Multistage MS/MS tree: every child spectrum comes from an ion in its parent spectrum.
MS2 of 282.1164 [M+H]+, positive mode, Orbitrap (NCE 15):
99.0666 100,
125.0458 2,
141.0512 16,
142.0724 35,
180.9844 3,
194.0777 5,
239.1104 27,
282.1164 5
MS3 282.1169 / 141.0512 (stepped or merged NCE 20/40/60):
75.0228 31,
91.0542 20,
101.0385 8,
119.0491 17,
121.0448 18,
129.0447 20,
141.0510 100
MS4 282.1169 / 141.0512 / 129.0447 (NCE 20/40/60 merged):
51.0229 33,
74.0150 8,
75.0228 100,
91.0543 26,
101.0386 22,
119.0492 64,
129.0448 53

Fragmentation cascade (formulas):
C12H14F2N5O+, minus C4H7N5O gives C8H7F2+
1. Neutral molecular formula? C12H13F2N5O
2. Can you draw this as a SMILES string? c1(F)ccc(C(C)n2cc(CNC(N)=O)nn2)cc1F
3. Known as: ({1-[1-(3,4-difluorophenyl)ethyl]-1H-1,2,3-triazol-4-yl}methyl)urea
